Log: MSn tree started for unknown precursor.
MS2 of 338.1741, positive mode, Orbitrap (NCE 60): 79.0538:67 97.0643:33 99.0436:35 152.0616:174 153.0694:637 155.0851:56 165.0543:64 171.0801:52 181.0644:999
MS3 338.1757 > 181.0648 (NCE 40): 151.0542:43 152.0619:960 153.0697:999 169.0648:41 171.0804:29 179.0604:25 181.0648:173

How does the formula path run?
C21H24NO3+ -(C8H15NO2)-> C13H9O+
1. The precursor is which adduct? [M+H]+
2. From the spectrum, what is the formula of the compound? C21H23NO3
3. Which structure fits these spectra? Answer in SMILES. O=C(NC1CCC2OCCOC2C1)c1ccc(-c2ccccc2)cc1
